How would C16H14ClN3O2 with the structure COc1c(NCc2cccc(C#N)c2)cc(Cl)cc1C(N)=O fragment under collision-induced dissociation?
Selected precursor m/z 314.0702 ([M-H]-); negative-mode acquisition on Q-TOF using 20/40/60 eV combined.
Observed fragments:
102.0352=5 117.0215=7 135.0334=2 141.0457=2 160.0277=14 161.0359=7 191.0613=4 219.0562=6 220.0643=4 263.0701=100 299.0465=84 314.0697=7
CCS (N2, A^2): 185.7
